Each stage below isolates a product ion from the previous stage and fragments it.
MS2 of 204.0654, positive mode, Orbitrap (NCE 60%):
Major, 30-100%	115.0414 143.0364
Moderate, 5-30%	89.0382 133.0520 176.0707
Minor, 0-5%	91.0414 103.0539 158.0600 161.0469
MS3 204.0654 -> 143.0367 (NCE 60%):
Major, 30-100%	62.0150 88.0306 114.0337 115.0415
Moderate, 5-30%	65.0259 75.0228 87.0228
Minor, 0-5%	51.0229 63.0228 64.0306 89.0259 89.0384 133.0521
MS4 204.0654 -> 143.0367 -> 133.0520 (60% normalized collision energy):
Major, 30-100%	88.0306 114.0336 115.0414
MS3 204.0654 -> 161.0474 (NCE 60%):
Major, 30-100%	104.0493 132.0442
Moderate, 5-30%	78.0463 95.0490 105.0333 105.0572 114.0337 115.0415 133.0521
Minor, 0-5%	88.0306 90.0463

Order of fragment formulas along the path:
C11H10NO3+ -(C2H5O2)-> C9H5NO+
C11H10NO3+ -(C2H3O)-> C9H7NO2+
1. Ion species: [M+H]+
2. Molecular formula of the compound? C11H9NO3
3. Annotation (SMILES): COc1nc(C(=O)O)cc2ccccc12
